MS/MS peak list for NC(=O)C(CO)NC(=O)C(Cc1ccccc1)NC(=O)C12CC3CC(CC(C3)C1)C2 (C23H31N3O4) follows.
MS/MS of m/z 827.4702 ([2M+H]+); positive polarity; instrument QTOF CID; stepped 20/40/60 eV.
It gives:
M/Z  intensity (%)
135.117  21
163.112  3
282.185  35
310.180  100
396.229  21
414.239  84
CCS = 285.1
